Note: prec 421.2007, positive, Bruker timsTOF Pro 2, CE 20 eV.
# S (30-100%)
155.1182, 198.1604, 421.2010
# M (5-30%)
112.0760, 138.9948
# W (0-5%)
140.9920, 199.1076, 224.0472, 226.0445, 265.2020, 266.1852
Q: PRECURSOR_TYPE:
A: [M+H]+
Q: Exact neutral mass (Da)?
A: 420.1928
Q: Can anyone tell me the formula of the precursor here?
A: C21H30ClN4O3+
Q: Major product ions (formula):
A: 266.1852 C14H24N3O2+; 265.2020 C14H25N4O+; 224.0472 C11H11ClNO2+; 198.1604 C10H20N3O+; 155.1182 C8H15N2O+; 138.9948 C7H4ClO+; 112.0760 C6H10NO+
Q: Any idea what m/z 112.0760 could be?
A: C6H10NO+
Q: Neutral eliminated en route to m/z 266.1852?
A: C7H6ClNO
Q: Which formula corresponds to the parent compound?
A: C21H29ClN4O3
Q: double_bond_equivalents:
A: 9
Q: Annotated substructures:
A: amide; urea; benzene ring; piperidine; piperazine; aryl chloride
Q: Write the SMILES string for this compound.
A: O=C(NCCCC(=O)N1CCN(C(=O)N2CCCCC2)CC1)c1ccc(Cl)cc1
